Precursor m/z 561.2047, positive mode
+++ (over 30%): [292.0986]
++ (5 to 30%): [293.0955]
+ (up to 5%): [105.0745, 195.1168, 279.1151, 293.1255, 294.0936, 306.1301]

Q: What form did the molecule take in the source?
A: [2M+Na]+
Q: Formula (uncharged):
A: C13H19NO3S
Q: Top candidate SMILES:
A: Cc1ccccc1CS(=O)(=O)N(C)C1CC(O)C1
Q: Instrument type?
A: Bruker timsTOF Pro 2
Q: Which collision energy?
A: stepped 20/40/60 eV
Q: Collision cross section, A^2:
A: 224.9
